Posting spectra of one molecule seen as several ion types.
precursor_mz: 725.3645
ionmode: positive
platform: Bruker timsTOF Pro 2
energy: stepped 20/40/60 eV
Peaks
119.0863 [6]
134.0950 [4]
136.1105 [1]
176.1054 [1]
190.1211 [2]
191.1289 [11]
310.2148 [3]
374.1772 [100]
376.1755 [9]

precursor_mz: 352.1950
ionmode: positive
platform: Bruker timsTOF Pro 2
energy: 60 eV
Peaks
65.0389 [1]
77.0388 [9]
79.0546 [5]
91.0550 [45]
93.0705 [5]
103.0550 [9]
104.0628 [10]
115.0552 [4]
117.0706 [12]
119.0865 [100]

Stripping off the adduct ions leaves 351.1876 from 725.3645 as [2M+Na]+; 351.1877 from 352.1950 as [M+H]+.
Formula: C19H29NO3S
Fragments: from the [2M+Na]+ precursor, 374.1772 C19H29NNaO3S+, 134.0950 C7H13NNa+, 119.0863 C9H11+
Name: 2-[(2,5-dimethylphenyl)methanesulfonyl]-N-(4-methylcyclohexyl)propanamide
Smiles: c1cc(C)cc(CS(=O)(=O)C(C)C(=O)NC2CCC(C)CC2)c1C
